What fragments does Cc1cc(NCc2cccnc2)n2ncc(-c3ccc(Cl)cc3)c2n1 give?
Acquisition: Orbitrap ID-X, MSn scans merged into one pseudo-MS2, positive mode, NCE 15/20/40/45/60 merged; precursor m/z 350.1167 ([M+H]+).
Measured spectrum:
mz,norm. int.,assignment
65.038,0.19,
92.049,0.88,C6H6N+
110.060,0.04,
258.067,0.06,C13H11ClN4+
350.117,1.00,C19H17ClN5+
